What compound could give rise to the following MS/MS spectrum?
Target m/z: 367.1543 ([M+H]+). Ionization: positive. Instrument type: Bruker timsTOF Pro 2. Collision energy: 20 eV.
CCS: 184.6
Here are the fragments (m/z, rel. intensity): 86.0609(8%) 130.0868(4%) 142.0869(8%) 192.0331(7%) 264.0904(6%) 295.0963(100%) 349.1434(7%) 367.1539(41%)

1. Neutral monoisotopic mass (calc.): 366.1459
2. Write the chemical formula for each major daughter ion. 349.1434 C17H22ClN4O2+, 295.0963 C13H16ClN4O2+, 264.0904 C13H15ClN3O+, 192.0331 C9H7ClN3+, 142.0869 C7H12NO2+, 130.0868 C6H12NO2+, 86.0609 C4H8NO+
3. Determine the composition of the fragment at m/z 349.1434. C17H22ClN4O2+
4. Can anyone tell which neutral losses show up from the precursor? H2O (water) to 349.1434
5. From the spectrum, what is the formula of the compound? C17H23ClN4O3
6. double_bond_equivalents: 8
7. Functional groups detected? amide; aniline nitrogen; nitrile; pyridine; morpholine; aryl chloride
8. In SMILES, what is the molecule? C1(COCC(=O)N(C)C)CN(c2ncc(C#N)cc2Cl)CC(C)(C)O1
9. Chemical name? 2-{[4-(3-chloro-5-cyanopyridin-2-yl)-6,6-dimethylmorpholin-2-yl]methoxy}-N,N-dimethylacetamide
